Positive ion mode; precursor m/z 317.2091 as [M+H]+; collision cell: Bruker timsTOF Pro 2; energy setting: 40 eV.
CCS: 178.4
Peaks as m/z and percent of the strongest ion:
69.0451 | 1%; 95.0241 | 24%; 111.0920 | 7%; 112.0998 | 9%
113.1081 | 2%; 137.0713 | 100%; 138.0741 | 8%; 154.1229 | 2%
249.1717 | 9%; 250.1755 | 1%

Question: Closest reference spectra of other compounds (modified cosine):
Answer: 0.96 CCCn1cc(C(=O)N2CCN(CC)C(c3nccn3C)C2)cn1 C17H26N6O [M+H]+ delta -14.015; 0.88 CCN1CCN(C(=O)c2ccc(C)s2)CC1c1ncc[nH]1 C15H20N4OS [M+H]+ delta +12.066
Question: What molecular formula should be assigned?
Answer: C16H24N6O
Question: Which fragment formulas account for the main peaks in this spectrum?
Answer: 249.1717 C13H21N4O+, 137.0713 C7H9N2O+, 112.0998 C6H12N2+, 111.0920 C6H11N2+, 95.0241 C4H3N2O+
Question: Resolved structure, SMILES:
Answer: CCCn1cc(C(=O)N2CCN(CC)C(c3ncc[nH]3)C2)cn1
